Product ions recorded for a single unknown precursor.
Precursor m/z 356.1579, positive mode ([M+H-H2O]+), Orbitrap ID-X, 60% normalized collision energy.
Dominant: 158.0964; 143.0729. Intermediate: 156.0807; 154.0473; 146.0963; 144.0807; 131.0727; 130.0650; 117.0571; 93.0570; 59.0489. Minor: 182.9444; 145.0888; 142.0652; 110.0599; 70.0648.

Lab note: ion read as [M+H-H2O]+, so M = 356.1579 + 17.0033 = 373.1612 Da.
Mass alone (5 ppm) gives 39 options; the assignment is C17H22F3N3O3, error -0.4 ppm, RDBE 7.
Going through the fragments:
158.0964 C11H12N+, loss of C6H9F3N2O2
154.0473 C5H7F3NO+, loss of C12H14N2O
146.0963 C10H12N+, loss of C7H9F3N2O2
143.0729 C10H9N+, loss of C7H12F3N2O2
131.0727 C9H9N+, loss of C8H12F3N2O2
130.0650 C9H8N+, loss of C8H13F3N2O2
117.0571 C8H7N+, loss of C9H14F3N2O2
93.0570 C6H7N+, loss of C11H14F3N2O2
59.0489 C3H7O+, loss of C14H14F3N3O
Proposed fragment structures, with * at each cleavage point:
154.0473 *C(C)(C)NC(=O)C(F)(F)F
93.0570 *Cc1ccccn1
Spectrum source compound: CC(C)(NC(=O)C(F)(F)F)C(=O)N1CCC(O)(Cc2ccccn2)CC1, C17H22F3N3O3.
